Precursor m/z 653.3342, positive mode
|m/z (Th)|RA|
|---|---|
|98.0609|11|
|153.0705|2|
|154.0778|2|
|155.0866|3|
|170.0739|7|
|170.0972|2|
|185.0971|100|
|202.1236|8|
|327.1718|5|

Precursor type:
[2M+H]+
Which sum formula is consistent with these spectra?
C19H22N2O3
Peak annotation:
202.1236 C13H16NO+; 185.0971 C13H13O+; 98.0609 C5H8NO+
SMILES:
COc1ccc2ccccc2c1CCNC(=O)C1CCCC(=O)N1
Which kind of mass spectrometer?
Bruker timsTOF Pro 2
CE:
60 eV
Collision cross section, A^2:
238.8
